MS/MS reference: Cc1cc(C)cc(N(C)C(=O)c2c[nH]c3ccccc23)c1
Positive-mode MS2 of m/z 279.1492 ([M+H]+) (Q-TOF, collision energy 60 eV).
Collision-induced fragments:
**> 30 %** 89.039 [C7H5+], 116.050 [C8H6N+], 120.081 [C8H10N+], 121.089 [C8H11N+], 144.045 [C9H6NO+]
**5–30 %** 77.039 [C6H5+], 91.055 [C7H7+], 106.065
**≤ 5 %** 79.054, 103.055 [C8H7+], 105.070 [C8H9+], 136.112 [C9H14N+]
Ion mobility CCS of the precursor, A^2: 165.7
